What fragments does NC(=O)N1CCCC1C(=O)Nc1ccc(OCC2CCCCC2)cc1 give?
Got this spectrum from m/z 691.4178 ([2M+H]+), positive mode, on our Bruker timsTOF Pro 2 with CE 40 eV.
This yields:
70.0667 7
113.0712 64
141.0669 100
346.2117 30
CCS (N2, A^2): 271.8
